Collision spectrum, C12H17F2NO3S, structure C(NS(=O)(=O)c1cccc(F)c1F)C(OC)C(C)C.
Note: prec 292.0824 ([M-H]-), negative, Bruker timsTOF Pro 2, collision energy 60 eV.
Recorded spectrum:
Large (above 30% of base peak): m/z 93.0155, 95.0302, 113.0215
Medium (5-30%): m/z 73.0087, 128.0321, 136.0195
Small (below 5%): m/z 109.0104, 136.0243
CCS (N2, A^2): 162.5
